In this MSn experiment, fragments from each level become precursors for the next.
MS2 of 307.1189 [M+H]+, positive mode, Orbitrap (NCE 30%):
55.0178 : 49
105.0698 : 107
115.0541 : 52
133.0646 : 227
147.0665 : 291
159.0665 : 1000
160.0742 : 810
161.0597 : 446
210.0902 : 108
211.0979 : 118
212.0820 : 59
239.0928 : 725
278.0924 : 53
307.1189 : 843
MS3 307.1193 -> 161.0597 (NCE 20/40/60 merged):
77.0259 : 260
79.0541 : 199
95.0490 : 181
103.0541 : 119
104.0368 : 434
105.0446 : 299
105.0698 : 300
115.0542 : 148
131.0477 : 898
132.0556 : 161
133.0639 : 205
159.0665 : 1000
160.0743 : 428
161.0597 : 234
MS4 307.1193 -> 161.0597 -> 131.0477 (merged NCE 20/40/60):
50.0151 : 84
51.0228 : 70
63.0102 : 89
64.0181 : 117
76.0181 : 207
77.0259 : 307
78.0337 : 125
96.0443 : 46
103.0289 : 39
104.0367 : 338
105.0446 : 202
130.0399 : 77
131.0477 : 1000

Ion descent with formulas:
C17H15N4O2+ -(C7H6N4)-> C10H9O2+
Q: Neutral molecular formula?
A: C17H14N4O2
Q: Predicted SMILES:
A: c1coc(C(CNc2ncnc3cnccc23)c2ccco2)c1
